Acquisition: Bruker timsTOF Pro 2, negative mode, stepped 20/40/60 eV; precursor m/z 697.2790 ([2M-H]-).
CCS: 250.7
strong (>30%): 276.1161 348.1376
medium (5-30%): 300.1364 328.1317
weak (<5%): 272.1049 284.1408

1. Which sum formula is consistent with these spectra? C17H20FN3O4
2. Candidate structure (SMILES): Cc1nn(C(C)C)cc1C(=O)Nc1ccc(OC(C)C(=O)O)c(F)c1
